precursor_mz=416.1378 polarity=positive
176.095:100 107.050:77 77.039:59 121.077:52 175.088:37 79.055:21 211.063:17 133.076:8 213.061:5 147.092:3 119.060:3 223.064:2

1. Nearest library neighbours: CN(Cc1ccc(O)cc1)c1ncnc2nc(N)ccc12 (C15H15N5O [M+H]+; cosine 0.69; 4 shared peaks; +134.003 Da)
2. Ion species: [M+H]+
3. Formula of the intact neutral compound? C21H22ClN3O4
4. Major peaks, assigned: 107.050 C7H7O+; 79.055 C6H7+; 77.039 C6H5+
5. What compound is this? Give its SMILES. CC(NC(=O)COc1ccccc1)C(=O)Nc1ccc(N2CCCC2=O)c(Cl)c1
6. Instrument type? Bruker timsTOF Pro 2
7. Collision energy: 60 eV
8. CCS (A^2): 192.6
